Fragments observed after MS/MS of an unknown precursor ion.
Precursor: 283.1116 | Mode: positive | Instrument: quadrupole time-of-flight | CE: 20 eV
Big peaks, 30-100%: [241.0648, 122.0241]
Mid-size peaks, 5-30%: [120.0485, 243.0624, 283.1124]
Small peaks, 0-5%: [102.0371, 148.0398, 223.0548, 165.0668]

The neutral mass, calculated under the [M+H]+ assumption, is 283.1116 - 1.0073 = 282.1043 Da.
Candidates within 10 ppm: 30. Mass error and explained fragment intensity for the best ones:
C13H18N2O3S +1.8 ppm, 96%
C8H19ClN6OS +4.8 ppm, 96%
C13H15FN2O4 +9.7 ppm, 89%
Tied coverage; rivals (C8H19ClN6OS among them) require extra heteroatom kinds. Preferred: C13H18N2O3S, +1.8 ppm, RDBE 6.
Annotated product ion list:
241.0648 C10H13N2O3S+, loss of propene (C3H6)
122.0241 C6H4NO2+, loss of C7H15NOS
120.0485 C4H10NOS+, loss of C9H9NO2
Substructures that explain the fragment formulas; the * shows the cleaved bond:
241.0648 *Oc1ccc(C(=O)N2CCS(=O)CC2)cn1
122.0241 *Oc1ccc(C(*)=O)cn1
120.0485 *N1CCS(=O)CC1
The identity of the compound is C1CN(C(=O)c2ccc(OC(C)C)nc2)CCS1=O, formula C13H18N2O3S.
